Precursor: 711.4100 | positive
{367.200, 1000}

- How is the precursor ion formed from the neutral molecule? [2M+Na]+
- Which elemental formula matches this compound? C20H28N2O3
- State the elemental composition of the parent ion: C40H56N4NaO6+
- Major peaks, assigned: 367.200 C20H28N2NaO3+
- Instrument: Bruker timsTOF Pro 2
- Which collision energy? stepped 20/40/60 eV
- Collision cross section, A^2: 267.1
